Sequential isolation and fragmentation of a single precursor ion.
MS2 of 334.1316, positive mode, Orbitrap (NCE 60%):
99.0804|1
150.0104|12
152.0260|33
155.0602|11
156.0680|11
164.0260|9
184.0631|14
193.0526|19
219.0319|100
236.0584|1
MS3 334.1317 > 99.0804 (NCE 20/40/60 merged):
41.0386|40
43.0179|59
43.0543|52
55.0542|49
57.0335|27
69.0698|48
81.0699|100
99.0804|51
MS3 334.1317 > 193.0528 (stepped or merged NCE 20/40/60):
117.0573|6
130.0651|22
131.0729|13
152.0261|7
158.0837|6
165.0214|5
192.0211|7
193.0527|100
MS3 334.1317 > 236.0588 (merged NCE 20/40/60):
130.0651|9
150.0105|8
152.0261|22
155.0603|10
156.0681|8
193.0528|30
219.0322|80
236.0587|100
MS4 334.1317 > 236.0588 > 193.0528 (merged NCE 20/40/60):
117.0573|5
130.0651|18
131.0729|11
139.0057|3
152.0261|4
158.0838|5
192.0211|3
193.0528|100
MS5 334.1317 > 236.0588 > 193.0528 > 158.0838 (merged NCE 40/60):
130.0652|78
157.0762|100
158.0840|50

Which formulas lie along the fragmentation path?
C17H21ClN3O2+ -(C11H10ClN3O)-> C6H11O+
C17H21ClN3O2+ -(C7H11NO2)-> C10H10ClN2+
C17H21ClN3O2+ -(C6H10O)-> C11H11ClN3O+ -(CHNO)-> C10H10ClN2+ -(Cl)-> C10H10N2+
State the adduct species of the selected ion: [M+H]+
Molecular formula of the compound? C17H20ClN3O2
Give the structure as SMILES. c1(C(=O)NC2(C)CCOCC2)cnn(-c2ccccc2Cl)c1C
